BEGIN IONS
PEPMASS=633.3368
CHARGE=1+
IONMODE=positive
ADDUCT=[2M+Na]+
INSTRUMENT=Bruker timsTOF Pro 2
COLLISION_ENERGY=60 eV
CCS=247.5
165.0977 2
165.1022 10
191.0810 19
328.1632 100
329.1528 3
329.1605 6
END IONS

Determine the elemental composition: C16H23N3O3. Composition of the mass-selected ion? C32H46N6NaO6+. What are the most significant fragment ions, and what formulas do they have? 328.1632 C16H23N3NaO3+; 191.0810 C10H11N2O2+; 165.1022 C9H13N2O+. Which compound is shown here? 1-[(2-methoxyphenyl)methyl]-3-[3-(2-oxopyrrolidin-1-yl)propyl]urea. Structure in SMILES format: COc1ccccc1CNC(=O)NCCCN1CCCC1=O.
